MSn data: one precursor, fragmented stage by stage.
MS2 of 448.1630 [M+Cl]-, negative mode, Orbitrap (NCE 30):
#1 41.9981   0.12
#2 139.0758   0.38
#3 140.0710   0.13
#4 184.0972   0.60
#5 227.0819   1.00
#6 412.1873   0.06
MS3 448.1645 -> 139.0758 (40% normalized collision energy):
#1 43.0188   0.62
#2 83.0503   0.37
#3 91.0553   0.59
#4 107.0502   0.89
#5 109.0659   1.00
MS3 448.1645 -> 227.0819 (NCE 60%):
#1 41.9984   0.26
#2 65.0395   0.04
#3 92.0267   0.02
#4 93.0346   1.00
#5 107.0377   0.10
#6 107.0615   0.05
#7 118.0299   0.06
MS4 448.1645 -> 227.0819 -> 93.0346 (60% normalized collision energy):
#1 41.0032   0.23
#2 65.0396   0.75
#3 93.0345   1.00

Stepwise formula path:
C22H27ClN3O5- -(C14H16ClN3O3)-> C8H11O2-
C22H27ClN3O5- -(C9H16ClNO3)-> C13H11N2O2- -(C7H6N2O)-> C6H5O-
FORMULA: C22H27N3O5
SMILES: NC(=O)c1ccccc1Oc1ccc(NC(=O)NC(CCO)C2CCOCC2)cc1
